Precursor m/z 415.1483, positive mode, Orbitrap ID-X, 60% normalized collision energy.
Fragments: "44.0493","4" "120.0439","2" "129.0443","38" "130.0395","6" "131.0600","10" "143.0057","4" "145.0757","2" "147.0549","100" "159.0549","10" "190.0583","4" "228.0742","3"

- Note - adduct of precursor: [M+H]+
- What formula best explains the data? C20H17F3N6O
- What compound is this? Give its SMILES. O=C(c1cnc2ccccc2n1)N1CC2CN(c3nccc(C(F)(F)F)n3)CC2C1
